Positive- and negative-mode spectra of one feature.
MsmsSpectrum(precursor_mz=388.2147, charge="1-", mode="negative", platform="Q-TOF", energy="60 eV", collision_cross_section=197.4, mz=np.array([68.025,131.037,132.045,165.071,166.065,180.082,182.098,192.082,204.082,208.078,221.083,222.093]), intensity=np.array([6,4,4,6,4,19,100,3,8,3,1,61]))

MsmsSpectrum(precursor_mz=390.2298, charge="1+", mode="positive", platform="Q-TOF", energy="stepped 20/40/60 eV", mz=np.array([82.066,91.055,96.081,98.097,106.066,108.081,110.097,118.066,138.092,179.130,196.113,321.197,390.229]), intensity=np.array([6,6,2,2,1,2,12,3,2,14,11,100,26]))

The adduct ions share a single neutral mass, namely 389.2220 from 388.2147 as [M-H]-; 389.2225 from 390.2298 as [M+H]+.
Proposed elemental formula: C23H27N5O
Which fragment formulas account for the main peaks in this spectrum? from the [M+H]+ precursor, 321.197 C21H25N2O+; 196.113 C14H14N+; 179.130 C9H15N4+; 110.097 C7H12N+; 91.055 C7H7+
SMILES: C(C1CCN(CC(=O)Nc2ccccc2Cc2ccccc2)CC1)n1ccnn1
